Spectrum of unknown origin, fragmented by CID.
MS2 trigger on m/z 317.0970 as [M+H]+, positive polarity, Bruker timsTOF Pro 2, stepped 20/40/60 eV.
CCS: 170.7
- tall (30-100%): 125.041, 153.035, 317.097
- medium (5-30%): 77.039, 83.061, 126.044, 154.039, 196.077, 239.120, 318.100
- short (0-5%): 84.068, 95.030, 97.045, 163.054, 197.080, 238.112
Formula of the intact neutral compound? C13H17FN2O4S. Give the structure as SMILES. CS(=O)(=O)N1CCN(Cc2ccc(C(=O)O)cc2F)CC1. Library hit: 3-fluoro-4-[(4-methanesulfonylpiperazin-1-yl)methyl]benzoic acid.
